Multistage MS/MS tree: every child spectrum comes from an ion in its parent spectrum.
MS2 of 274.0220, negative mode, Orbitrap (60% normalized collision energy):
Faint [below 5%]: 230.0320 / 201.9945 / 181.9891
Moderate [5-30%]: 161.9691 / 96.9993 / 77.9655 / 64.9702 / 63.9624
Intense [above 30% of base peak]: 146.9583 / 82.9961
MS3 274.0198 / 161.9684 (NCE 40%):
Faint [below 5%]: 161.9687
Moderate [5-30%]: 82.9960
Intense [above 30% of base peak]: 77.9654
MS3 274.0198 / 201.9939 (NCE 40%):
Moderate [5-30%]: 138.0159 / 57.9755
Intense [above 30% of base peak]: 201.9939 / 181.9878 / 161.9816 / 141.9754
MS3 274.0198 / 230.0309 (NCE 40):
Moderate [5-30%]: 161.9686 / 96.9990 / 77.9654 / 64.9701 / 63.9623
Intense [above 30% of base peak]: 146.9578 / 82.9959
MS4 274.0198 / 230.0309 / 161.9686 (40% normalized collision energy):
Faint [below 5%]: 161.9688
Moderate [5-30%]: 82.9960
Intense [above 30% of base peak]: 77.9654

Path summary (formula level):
C10H12NO4S2-, minus C6H8O2 gives C4H4NO2S2-
C10H12NO4S2-, minus CO2 gives C9H12NO2S2-, minus C5H8 gives C4H4NO2S2-
{"adduct": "[M-H]-", "formula": "C10H13NO4S2", "smiles": "OC(=O)C1CCCN(S(=O)(=O)c2cccs2)C1"}
